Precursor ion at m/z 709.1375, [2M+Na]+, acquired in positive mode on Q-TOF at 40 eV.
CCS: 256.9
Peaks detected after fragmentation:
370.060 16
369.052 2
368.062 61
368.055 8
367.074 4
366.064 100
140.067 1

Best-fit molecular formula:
C16H19Cl2NO3
Output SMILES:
COC(=O)C1(NC(=O)Cc2ccc(Cl)c(Cl)c2)CCCCC1
